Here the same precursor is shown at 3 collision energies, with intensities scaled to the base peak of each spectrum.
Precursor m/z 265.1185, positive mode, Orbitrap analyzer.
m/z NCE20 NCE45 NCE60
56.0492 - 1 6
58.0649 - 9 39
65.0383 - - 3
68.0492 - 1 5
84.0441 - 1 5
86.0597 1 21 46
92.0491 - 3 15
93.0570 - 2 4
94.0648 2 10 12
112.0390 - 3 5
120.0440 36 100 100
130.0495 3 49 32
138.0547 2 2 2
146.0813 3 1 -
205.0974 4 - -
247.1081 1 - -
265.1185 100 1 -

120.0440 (C7H6NO+) becomes the base peak at high energy, while 265.1185 (C13H17N2O4+) holds that role at low energy.
adduct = [M+H]+
fragments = 130.0495 C5H8NO3+; 120.0440 C7H6NO+; 94.0648 C6H8N+; 92.0491 C6H6N+; 86.0597 C4H8NO+; 58.0649 C3H8N+
formula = C13H16N2O4
smiles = O=C(O)CC1COCCN1C(=O)Cc1ccncc1
